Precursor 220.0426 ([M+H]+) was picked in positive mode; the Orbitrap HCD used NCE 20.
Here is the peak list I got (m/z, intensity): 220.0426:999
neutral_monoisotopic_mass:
219.0354
Can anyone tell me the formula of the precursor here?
C11H10NO2S+
Candidate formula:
C11H9NO2S
What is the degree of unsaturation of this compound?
8
What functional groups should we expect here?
carboxylic acid; benzene ring; thiazole
Proposed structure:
Cc1cnc(-c2cccc(C(=O)O)c2)s1
What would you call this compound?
3-(5-methyl-1,3-thiazol-2-yl)benzoic acid
